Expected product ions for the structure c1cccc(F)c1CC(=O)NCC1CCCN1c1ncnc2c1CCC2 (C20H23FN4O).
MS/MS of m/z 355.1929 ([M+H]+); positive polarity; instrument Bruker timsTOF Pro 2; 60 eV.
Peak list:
mid, 5-30%: m/z 107.061 119.061 120.069 [C7H8N2+] 121.077 [C7H9N2+] 136.088 160.088 161.096 174.104
high, above 30% of base peak: m/z 109.046 [C7H6F+] 148.088 202.135
Ion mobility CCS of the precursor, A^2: 175.8
